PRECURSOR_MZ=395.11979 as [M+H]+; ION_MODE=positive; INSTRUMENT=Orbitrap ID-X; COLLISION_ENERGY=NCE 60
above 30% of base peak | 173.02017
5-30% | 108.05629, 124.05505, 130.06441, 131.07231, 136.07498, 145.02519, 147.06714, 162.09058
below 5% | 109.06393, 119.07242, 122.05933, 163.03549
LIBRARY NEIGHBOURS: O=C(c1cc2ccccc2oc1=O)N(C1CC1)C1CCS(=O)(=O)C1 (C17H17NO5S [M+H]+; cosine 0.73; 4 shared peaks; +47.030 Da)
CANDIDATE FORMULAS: C13H26F3N2O2PS2 (-0.1 ppm), C19H17F3N2O4 (-3.9 ppm), C10H28ClN6O2PS2 (-4.1 ppm), C15H23ClN2O8 (-4.5 ppm); 92 CHNOPSFCl formulas within 5 ppm
FORMULA: C19H17F3N2O4
PRECURSOR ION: C19H18F3N2O4+
FRAGMENTS: 147.06714 C9H9NO+, 145.02519 C7H4F3+, 136.07498 C8H10NO+, 131.07231 C9H9N+, 108.05629 C7H8O+
SMILES: COc1ccc(N2CC(CNC(=O)c3cccc(C(F)(F)F)c3)OC2=O)cc1
